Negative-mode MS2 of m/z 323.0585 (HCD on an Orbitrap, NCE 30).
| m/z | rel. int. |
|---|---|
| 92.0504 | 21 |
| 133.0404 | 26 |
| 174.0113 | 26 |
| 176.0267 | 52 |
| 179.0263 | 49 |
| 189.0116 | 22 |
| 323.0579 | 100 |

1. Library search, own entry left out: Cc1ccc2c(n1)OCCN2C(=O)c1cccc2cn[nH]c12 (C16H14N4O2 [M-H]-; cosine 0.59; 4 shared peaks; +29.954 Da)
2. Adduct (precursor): [M-H]-
3. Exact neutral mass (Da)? 324.0666
4. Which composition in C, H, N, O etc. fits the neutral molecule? C18H13ClN2O2
5. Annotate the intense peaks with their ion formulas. 189.0116 C11H6ClO-; 176.0267 C10H7ClN-; 174.0113 C10H5ClN-; 133.0404 C7H5N2O-; 92.0504 C6H6N-
6. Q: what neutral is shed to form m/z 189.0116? C7H6N2O
7. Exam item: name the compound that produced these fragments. CPYPP
8. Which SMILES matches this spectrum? O=C1NN(c2ccccc2)C(=O)C1=CC=Cc1ccccc1Cl
